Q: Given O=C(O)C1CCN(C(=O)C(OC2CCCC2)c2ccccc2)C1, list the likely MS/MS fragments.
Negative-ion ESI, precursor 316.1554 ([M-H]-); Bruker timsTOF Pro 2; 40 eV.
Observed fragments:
- big peaks, above 30% of base peak: 97.0668 [C6H9O-]	114.0569 [C5H8NO2-]
- mid-size peaks, 5-30%: 77.0402 [C6H5-]	105.0357 [C7H5O-]	107.0504 [C7H7O-]	136.0765 [C8H10NO-]	204.1026 [C12H14NO2-]
- small peaks, below 5%: 175.1140 [C12H15O-]	115.0561 [C9H7-]
CCS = 182.7
